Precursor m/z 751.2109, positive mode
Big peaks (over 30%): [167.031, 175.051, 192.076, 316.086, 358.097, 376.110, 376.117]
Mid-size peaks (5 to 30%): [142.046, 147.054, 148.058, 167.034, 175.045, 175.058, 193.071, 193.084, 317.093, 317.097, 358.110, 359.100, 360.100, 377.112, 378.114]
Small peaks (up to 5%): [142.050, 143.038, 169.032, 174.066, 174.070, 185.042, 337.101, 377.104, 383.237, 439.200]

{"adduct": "[2M+H]+", "formula": "C18H15F2N3O4", "smiles": "O=C(Cn1c(=O)[nH]c2ccccc21)NC(CC(=O)O)c1ccc(F)cc1F", "instrument": "Bruker timsTOF Pro 2", "collision_energy": "40 eV", "ccs": "258.5"}
